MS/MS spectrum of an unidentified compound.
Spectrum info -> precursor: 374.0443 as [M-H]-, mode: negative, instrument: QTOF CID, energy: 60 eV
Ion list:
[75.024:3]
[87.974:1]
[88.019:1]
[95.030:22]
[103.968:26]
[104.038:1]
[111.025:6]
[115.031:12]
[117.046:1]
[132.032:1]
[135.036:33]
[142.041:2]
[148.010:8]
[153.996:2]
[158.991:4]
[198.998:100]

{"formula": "C17H14FN3O2S2", "smiles": "O=S(=O)(Nc1nnc(C2(c3ccccc3)CC2)s1)c1ccccc1F"}
